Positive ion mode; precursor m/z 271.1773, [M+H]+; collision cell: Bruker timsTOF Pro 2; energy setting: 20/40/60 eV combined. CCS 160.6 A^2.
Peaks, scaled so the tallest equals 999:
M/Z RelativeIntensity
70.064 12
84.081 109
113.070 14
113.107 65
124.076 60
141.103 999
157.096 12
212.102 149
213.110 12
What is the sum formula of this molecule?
C12H22N4O3
Annotation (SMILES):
CC(C)NC(=O)NC(=O)C(C)N(C)C1CCNC1=O
